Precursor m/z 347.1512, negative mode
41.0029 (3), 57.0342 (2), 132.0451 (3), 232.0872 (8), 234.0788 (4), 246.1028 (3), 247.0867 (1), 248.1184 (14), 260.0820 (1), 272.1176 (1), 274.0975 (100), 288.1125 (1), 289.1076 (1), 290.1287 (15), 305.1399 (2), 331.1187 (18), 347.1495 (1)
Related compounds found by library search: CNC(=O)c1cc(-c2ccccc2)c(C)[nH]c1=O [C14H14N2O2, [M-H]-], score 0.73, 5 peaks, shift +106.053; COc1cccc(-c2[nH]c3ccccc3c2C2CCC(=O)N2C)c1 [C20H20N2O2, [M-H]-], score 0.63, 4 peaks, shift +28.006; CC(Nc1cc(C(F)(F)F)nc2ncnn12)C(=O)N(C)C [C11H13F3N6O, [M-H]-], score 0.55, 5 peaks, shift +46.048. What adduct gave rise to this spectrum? [M-H]-. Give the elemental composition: C20H20N4O2. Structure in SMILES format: CCc1c(-c2ccc(C(=O)NC)nc2)cnc(N)c1-c1ccc(O)cc1. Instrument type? Orbitrap ID-X. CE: NCE 60.
